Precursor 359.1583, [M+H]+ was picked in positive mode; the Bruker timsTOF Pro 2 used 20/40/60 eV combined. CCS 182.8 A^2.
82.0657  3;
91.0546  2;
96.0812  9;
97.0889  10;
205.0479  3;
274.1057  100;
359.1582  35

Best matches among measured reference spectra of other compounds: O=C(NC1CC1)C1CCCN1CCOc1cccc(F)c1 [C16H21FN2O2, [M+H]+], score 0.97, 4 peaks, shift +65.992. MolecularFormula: C17H21F3N2O3. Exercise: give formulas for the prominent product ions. 274.1057 C13H15F3NO2+; 97.0889 C6H11N+; 96.0812 C6H10N+. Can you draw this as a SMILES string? O=C(NC1CC1)C1CCCN1CCOc1ccc(OC(F)(F)F)cc1.
